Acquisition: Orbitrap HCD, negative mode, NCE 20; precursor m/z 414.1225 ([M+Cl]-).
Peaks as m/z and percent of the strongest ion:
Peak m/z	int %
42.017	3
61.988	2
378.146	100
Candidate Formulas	C21H21N3O4 (-0.3 ppm), C11H27F2N5O3S2 (+2.0 ppm), C16H21F4N3O3 (+3.1 ppm), C16H30ClN3OS2 (+3.2 ppm), C15H30N3O2PS2 (+3.7 ppm); 44 CHNOPSFCl formulas within 5 ppm
Formula	C21H21N3O4
Neutral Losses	ClH (hydrogen chloride) to 378.146
Rdbe	13
Groups	amide, methoxy, benzene ring, pyrrolidine, pyrimidine
Smiles	[nH]1c(=O)n(CC(=O)N2CCCC2c2ccc(OC)cc2)c(=O)c2ccccc12
